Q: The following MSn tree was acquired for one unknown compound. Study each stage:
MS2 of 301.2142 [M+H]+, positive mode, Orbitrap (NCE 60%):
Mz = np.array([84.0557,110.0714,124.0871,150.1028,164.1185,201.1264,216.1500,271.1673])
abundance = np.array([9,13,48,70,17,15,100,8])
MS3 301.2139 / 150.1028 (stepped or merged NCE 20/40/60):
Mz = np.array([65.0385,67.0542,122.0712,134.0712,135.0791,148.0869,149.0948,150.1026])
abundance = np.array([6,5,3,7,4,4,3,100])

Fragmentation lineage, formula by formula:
C16H25N6+, minus C8H13N3 gives C8H12N3+
FORMULA	C16H24N6
SMILES	Cn1cnnc1C1CCN(c2nccc(C(C)(C)C)n2)CC1
